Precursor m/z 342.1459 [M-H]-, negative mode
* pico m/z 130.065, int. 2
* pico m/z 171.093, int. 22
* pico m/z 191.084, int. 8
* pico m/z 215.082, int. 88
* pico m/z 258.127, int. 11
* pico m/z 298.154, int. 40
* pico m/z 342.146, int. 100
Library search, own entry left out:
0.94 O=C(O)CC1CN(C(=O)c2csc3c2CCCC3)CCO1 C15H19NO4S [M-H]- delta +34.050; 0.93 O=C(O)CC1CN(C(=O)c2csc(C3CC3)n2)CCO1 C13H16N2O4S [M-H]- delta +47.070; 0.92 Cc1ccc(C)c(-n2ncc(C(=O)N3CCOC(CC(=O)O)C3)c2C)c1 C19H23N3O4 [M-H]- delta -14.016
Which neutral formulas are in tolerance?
C18H21N3O4 (-0.1 ppm), C18H24ClF2NO (+5.0 ppm), C12H23F2N3O6 (-6.7 ppm), C9H26N7O3PS (-6.9 ppm), C14H17N9O2 (+7.7 ppm); 52 CHNOPSFCl formulas within 10 ppm
Formula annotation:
C18H21N3O4
What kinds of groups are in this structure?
carboxylic acid; amide; benzene ring; morpholine; pyrazole
Which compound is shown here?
2-{4-[5-methyl-1-(2-methylphenyl)-1H-pyrazole-4-carbonyl]morpholin-2-yl}acetic acid
Structure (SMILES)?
Cc1ccccc1-n1ncc(C(=O)N2CCOC(CC(=O)O)C2)c1C
Instrument:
Bruker timsTOF Pro 2
Collision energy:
20 eV
CCS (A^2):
190.4
